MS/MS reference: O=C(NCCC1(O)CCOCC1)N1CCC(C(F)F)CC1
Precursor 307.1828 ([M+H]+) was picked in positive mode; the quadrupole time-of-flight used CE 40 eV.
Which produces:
179.100 = 35
162.073 = 1000
142.067 = 32
136.094 = 49
134.078 = 23
120.062 = 38
119.067 = 23
100.056 = 153
99.061 = 85
79.055 = 44
77.039 = 21
